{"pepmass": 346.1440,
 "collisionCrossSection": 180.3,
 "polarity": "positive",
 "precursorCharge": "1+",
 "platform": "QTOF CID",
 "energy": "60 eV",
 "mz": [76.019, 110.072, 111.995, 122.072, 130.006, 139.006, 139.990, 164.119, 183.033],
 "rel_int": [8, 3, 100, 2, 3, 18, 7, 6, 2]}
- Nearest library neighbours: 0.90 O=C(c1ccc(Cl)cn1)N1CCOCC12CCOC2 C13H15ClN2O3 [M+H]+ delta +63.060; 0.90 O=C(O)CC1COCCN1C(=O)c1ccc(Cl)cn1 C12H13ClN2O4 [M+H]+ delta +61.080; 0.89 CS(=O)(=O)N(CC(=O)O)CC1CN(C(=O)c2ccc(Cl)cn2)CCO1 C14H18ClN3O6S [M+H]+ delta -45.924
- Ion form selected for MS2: [M+H]+
- Candidate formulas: C20H21F2NS (+1.3 ppm), C17H20ClN5O (+3.1 ppm), C17H19F4NO2 (+4.4 ppm), C13H24N5O2PS (-6.1 ppm), C16H24ClNO5 (+7.0 ppm); 65 CHNOPSFCl formulas within 10 ppm
- Top-ranked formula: C17H20ClN5O
- formula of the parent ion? C17H21ClN5O+
- Annotated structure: N1(c2cc(C3(C)CC3)n[nH]2)CCN(C(=O)c2ccc(Cl)cn2)CC1
